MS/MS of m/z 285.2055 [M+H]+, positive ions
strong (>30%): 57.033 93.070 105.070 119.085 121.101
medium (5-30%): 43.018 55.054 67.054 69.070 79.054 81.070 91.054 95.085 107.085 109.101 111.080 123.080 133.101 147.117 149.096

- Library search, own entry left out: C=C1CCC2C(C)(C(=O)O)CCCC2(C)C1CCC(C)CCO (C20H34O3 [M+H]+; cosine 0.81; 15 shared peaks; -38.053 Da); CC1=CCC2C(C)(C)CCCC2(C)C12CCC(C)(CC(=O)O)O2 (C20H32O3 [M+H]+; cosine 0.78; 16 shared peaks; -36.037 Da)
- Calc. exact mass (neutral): 284.1988
- So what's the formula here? C16H28O4
- Write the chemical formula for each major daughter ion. 121.101 C9H13+; 119.085 C9H11+; 105.070 C8H9+; 93.070 C7H9+; 81.070 C6H9+; 79.054 C6H7+; 57.033 C3H5O+; 55.054 C4H7+
- Functional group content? alcohol
- SMILES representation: CCCCCCC1OC23OC1CCC2CCC(O)C3O
- MS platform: Orbitrap ID-X
- Collision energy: 60% (normalized)
